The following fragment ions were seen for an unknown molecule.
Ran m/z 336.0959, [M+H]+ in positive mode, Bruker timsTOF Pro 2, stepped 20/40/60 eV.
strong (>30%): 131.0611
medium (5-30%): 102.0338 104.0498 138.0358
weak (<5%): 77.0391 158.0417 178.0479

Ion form [M+H]+; neutral M computed as 336.0959 - 1.0073 = 335.0886.
formula_candidates=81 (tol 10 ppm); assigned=C16H12F3N3O2; error=+1.4 ppm; rdbe=11
Here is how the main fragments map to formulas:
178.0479 C7H7F3NO+, loss of C9H6N2O
104.0498 C7H6N+, loss of C9H7F3N2O2
102.0338 C7H4N+, loss of C9H9F3N2O2
Substructure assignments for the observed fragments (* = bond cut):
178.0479 *Nc1ccc(F)cc1OC(F)F
104.0498 *c1ccc(C#N)cc1
102.0338 *c1ccc(C#N)cc1
With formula C16H12F3N3O2, the structure that explains the spectrum is N#Cc1ccc(NCC(=O)Nc2ccc(F)cc2OC(F)F)cc1.
